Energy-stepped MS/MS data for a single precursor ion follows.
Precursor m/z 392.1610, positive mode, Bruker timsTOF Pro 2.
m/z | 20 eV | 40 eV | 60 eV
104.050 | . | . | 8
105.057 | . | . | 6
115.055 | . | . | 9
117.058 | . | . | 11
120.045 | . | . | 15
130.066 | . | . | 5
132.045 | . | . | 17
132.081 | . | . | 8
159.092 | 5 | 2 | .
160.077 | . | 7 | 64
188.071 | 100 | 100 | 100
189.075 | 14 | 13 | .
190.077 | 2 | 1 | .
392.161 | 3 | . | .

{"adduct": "[M+H]+", "formula": "C22H21N3O4", "smiles": "O=C(NC(Cc1c[nH]c2ccccc12)C(=O)O)c1ccc(N2CCCC2=O)cc1", "name": "(2S)-3-(1H-indol-3-yl)-2-{[4-(2-oxopyrrolidin-1-yl)phenyl]formamido}propanoic acid"}
